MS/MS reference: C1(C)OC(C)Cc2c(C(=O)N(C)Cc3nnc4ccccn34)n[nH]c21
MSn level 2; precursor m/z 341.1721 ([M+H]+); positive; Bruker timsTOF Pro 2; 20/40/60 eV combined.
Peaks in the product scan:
mz=132.056 int=100 "C7H6N3+", mz=341.173 int=26 "C17H21N6O2+", mz=179.082 int=24 "C9H11N2O2+", mz=135.056 int=20 "C7H7N2O+", mz=78.034 int=12 "C5H4N+", mz=120.056 int=10 "C6H6N3+", mz=163.098 int=5 "C8H11N4+", mz=77.039 int=2
Ion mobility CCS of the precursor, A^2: 185.8
